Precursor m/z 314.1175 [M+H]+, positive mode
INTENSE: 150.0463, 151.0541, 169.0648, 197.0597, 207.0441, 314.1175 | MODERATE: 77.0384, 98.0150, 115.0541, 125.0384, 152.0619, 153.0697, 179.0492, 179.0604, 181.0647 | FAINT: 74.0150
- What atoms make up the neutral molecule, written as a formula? C21H15NO2
- Can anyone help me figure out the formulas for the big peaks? 207.0441 C14H7O2+; 181.0647 C13H9O+; 179.0492 C13H7O+; 153.0697 C12H9+; 152.0619 C12H8+; 151.0541 C12H7+; 150.0463 C12H6+; 77.0384 C6H5+
- Record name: n-(4-methylphenyl)-9-oxo-9h-fluorene-4-carboxamide
- Translate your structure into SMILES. Cc1ccc(NC(=O)c2cccc3c2-c2ccccc2C3=O)cc1
- Which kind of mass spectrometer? Orbitrap ID-X, MSn scans merged into one pseudo-MS2
- Energy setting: merged NCE 20/30/40/60
